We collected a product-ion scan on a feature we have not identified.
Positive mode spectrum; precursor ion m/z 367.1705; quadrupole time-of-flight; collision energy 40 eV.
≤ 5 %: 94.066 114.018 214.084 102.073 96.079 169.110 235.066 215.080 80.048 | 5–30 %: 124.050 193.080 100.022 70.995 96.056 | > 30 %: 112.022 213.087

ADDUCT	[M+H]+
NEUTRAL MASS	366.1638
FORMULA	C16H23FN6OS
RDBE	8
GROUPS	amide, tertiary amine, pyrrolidine, thiazole
SMILES	c1(C)nc(CN2CC(F)CC2CN(C)C(=O)CCc2nnc[nH]2)cs1
